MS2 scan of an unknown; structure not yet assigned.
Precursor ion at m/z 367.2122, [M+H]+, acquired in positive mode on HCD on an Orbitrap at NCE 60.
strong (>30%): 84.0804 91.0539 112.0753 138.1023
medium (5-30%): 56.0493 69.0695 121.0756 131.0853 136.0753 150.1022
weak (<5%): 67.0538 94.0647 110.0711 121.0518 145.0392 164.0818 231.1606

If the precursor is [M+H]+, then M = 367.2122 - 1.0073 = 366.2049 Da.
5 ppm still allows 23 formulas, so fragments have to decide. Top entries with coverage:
C11H24F2N10O2 -0.7 ppm, 95%
C21H26N4O2 -1.8 ppm, 100%
C12H28FN8O2P -2.1 ppm, 96%
C14H23FN10O +2.4 ppm, 100%
C18H27FN4O3 -4.9 ppm, 100%
Parsimony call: C21H26N4O2 (-1.8 ppm, RDBE 11) beats C14H23FN10O, which covers the fragments equally but needs more heteroatom kinds.
Going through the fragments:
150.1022 C8H12N3+, loss of C13H15NO2
138.1023 C7H12N3+, loss of C14H15NO2
136.0753 C8H10NO+, loss of C13H17N3O
121.0756 C7H9N2+, loss of C14H18N2O2
112.0753 C6H10NO+, loss of C15H17N3O
91.0539 C7H7+, loss of C14H20N4O2; benzyl/tropylium
84.0804 C5H10N+, loss of C16H17N3O2; tetrahydropyridinium (piperidine type)
69.0695 C5H9+, loss of C16H18N4O2
56.0493 C3H6N+, loss of C18H21N3O2
Interpreted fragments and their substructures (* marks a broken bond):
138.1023 *Nc1c2c(nn1C)CCC2
136.0753 *N(*)C(=O)Cc1ccccc1
121.0756 *c1c2c(nn1C)CCC2
91.0539 *Cc1ccccc1
Hence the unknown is Cn1nc2c(c1NC(=O)C1CCCN(C(=O)Cc3ccccc3)C1)CCC2, corresponding to C21H26N4O2.
